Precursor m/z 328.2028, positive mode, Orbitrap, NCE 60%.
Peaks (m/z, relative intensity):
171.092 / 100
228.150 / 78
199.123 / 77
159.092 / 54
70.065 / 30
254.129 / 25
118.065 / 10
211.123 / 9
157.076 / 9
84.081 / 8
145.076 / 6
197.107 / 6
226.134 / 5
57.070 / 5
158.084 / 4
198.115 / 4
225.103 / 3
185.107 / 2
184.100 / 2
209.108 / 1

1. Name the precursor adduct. [M+H]+
2. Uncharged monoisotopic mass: 327.1947
3. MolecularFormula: C19H25N3O2
4. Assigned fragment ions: 228.150 C14H18N3+, 199.123 C13H15N2+, 171.092 C11H11N2+
5. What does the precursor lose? C5H8O2 (a Boc group, as isobutene + CO2) to 228.150
6. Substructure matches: carbamate; benzene ring; piperidine; imidazole
7. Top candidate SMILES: CC(C)(C)OC(=O)N1CCCC(c2ncc(-c3ccccc3)[nH]2)C1
